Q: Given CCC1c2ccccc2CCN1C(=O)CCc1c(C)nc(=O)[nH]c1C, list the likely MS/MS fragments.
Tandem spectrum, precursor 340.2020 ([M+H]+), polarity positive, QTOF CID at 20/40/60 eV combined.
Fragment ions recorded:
moz: [340.2029,137.0717,179.0826,145.1020,160.1129,162.1287,117.0706,151.0875,96.0450]
relInt: [1000,354,248,95,52,48,44,39,20]
